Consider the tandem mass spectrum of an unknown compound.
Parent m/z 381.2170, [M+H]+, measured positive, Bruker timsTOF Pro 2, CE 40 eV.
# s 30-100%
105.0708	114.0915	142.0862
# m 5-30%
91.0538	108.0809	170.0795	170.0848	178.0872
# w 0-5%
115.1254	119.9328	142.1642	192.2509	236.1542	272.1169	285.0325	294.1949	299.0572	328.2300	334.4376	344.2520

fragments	170.0848 C11H10N2+; 170.0795 C8H12NO3+; 142.0862 C7H12NO2+; 114.0915 C6H12NO+; 108.0809 C7H10N+; 105.0708 C8H9+; 91.0538 C7H7+
diagnostic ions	91.0538 = benzyl/tropylium
formula	C23H28N2O3
smiles	CC(c1ccccc1)N(Cc1ccccc1)C(=O)CN1CCCCC(O)C1=O
